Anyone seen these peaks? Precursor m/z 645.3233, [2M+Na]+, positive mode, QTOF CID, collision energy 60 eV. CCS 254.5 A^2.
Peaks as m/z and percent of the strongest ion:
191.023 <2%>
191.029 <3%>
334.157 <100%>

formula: C15H25N3O2S
precursor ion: C30H50N6NaO4S2+
